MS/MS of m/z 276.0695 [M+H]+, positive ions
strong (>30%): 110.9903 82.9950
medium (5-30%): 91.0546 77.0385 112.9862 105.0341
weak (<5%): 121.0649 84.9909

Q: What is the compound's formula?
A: C14H13NO3S
Q: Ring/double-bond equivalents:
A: 9
Q: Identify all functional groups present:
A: ester, amide, methoxy, benzene ring, thiophene
Q: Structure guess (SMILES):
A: COC(=O)C(NC(=O)c1ccsc1)c1ccccc1
Q: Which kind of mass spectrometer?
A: Bruker timsTOF Pro 2
Q: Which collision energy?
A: 60 eV
Q: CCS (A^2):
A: 158.7
